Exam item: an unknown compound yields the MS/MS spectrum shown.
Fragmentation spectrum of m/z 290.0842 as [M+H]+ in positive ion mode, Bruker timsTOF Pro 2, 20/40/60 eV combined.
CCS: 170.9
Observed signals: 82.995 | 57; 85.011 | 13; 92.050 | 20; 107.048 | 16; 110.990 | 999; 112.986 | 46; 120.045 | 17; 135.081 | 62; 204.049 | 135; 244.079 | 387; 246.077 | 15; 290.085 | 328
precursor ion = C15H16NO3S+
fragments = 244.079 C14H14NOS+; 204.049 C11H10NOS+; 135.081 C9H11O+; 110.990 C5H3OS+; 82.995 C4H3S+
formula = C15H15NO3S
rdbe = 9
groups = carboxylic acid, amide, benzene ring, thiophene
name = 2-methyl-2-[4-(thiophene-2-amido)phenyl]propanoic acid
smiles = CC(C)(C(=O)O)c1ccc(NC(=O)c2cccs2)cc1
